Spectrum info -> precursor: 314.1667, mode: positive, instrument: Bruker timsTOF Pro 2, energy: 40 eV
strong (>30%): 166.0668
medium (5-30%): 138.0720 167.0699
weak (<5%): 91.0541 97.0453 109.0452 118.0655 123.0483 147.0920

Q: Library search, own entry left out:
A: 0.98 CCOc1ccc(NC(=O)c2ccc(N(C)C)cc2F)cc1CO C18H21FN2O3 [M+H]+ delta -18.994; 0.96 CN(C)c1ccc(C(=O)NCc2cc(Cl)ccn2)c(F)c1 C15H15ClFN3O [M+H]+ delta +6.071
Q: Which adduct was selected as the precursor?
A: [M+H]+
Q: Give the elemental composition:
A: C18H20FN3O
Q: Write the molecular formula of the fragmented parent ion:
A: C18H21FN3O+
Q: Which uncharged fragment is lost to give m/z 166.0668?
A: C9H12N2
Q: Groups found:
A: amide, aniline nitrogen, benzene ring, pyridine, pyrrolidine, aryl fluoride
Q: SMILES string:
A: CN(C)c1ccc(C(=O)N2CCCC2c2ccncc2)cc1F
